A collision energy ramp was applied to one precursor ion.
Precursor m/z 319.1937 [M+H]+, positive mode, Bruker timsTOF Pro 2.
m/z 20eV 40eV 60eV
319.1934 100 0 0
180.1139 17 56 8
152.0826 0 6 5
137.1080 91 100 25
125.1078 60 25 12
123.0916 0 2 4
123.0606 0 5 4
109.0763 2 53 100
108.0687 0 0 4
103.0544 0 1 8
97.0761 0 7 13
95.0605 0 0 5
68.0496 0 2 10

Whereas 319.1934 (C17H24FN4O+) is the most intense fragment under gentle conditions, 109.0763 (C6H9N2+) prevails under harsh ones.
fragments: 180.1139 C9H14N3O+, 125.1078 C7H13N2+, 109.0763 C6H9N2+, 97.0761 C5H9N2+
formula: C17H23FN4O
smiles: C(NC(=O)NC(C)c1ccc(F)cc1)c1c(C)nn(CC)c1C
name: 3-[(1-ethyl-3,5-dimethyl-1H-pyrazol-4-yl)methyl]-1-[1-(4-fluorophenyl)ethyl]urea
